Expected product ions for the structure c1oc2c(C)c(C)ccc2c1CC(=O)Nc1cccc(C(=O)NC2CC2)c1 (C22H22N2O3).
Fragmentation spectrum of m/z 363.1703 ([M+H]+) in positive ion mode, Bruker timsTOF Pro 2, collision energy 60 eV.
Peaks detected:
| m/z | rel. int. |
|---|---|
| 63.0232 | 22 |
| 90.0338 | 999 |
| 91.0543 | 39 |
| 92.0496 | 33 |
| 115.0542 | 24 |
| 116.0619 | 45 |
| 118.0290 | 544 |
| 131.0862 | 45 |
| 146.0240 | 357 |
| 159.0808 | 369 |
| 191.0860 | 34 |
| 192.0884 | 36 |
| 193.0896 | 35 |
| 206.0973 | 58 |
| 207.1044 | 135 |
| 217.0889 | 25 |
| 219.0786 | 34 |
| 220.0798 | 83 |
| 234.0913 | 75 |
| 235.0974 | 40 |
